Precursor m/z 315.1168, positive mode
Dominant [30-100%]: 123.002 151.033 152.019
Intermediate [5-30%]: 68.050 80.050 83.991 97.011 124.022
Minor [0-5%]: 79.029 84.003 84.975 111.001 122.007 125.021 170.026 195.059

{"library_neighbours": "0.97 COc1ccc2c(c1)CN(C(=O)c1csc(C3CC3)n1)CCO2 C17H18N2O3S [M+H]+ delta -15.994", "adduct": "[M+H]+", "neutral_mass": "314.1089", "formula": "C17H18N2O2S", "fragments": "152.019 C7H6NOS+, 151.033 C7H7N2S+, 124.022 C6H6NS+, 123.002 C5H3N2S+, 83.991 C3H2NS+", "rdbe": "10", "smiles": "Cc1ccc2c(c1)CN(C(=O)c1csc(C3CC3)n1)CCO2", "instrument": "Bruker timsTOF Pro 2", "collision_energy": "60 eV", "ccs": "174.4"}
